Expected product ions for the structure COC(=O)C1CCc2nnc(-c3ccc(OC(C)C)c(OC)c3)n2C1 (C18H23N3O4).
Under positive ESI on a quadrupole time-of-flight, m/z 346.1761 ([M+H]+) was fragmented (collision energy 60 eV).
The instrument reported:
BEGIN PEAKS
#1 150.055;23
#2 172.088;47 = C10H10N3+
#3 200.082;49 = C11H10N3O+
#4 202.098;100 = C11H12N3O+
#5 229.085;78
#6 230.092;43 = C12H12N3O2+
#7 232.109;54 = C12H14N3O2+
#8 289.107;62 = C14H15N3O4+
END PEAKS
